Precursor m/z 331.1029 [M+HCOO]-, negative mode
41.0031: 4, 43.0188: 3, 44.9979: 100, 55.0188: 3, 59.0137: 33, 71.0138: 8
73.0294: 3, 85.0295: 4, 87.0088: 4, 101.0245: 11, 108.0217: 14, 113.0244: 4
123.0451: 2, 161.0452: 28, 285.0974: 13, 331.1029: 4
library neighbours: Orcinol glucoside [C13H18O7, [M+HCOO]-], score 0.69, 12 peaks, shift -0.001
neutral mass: 286.1053
candidate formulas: C11H20F2O4S (-1.2 ppm), C13H18O7 (-1.9 ppm), C10H10N10O (+2.8 ppm), C10H18F3N2O2P (-3.9 ppm), C11H18ClF3N2O (-4.5 ppm); 18 CHNOPSFCl formulas within 5 ppm
formula: C13H18O7
diagnostic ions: 113.0244 = hexuronic-acid or hexose ring fragment; 59.0137 = acetate or sugar cross-ring ion
class: Organic oxygen compounds > Organooxygen compounds
groups: alcohol; methoxy; glycoside; benzene ring
name: Methylarbutin
smiles: COc1ccc(OC2OC(CO)C(O)C(O)C2O)cc1
reported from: Arctostaphylos uva-ursi
instrument: Orbitrap ID-X, MSn scans merged into one pseudo-MS2
collision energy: merged NCE 15/20/40/60
